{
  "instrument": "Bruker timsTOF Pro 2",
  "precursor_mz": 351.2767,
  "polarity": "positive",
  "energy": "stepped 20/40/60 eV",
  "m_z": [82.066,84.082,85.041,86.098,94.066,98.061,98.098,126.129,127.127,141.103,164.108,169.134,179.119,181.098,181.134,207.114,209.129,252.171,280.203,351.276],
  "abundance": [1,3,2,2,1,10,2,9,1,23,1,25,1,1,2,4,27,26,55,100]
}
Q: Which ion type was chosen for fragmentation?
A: [M+H]+
Q: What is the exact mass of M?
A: 350.2682
Q: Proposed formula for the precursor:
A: C19H35N4O2+
Q: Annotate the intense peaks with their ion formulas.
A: 280.203 C15H26N3O2+; 252.171 C13H22N3O2+; 209.129 C11H17N2O2+; 169.134 C9H17N2O+; 141.103 C7H13N2O+
Q: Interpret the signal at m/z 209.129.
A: C11H17N2O2+
Q: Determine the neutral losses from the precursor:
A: C4H9N (pyrrolidine) to 280.203
Q: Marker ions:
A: 84.082 = tetrahydropyridinium (piperidine type)
Q: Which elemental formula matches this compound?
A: C19H34N4O2
Q: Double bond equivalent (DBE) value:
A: 5
Q: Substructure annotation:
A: amide; tertiary amine; urea; piperidine; pyrrolidine
Q: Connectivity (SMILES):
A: CCN(CC)C1CCN(C(=O)C2CCCN(C(=O)N3CCCC3)C2)C1
Q: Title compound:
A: N,N-diethyl-1-[1-(pyrrolidine-1-carbonyl)piperidine-3-carbonyl]pyrrolidin-3-amine
